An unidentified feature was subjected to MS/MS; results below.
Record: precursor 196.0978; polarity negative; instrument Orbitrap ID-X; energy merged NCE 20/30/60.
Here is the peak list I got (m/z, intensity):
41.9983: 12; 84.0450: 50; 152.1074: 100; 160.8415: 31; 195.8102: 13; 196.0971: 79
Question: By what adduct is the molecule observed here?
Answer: [M-H]-
Question: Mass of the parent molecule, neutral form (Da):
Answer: 197.1052
Question: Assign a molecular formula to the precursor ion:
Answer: C10H14NO3-
Question: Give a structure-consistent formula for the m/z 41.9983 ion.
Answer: CNO-
Question: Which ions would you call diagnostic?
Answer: 41.9983 = cyanate
Question: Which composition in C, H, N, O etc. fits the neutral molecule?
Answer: C10H15NO3
Question: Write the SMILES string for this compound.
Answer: O=C(O)C1CCCN(C(=O)C2CC2)C1
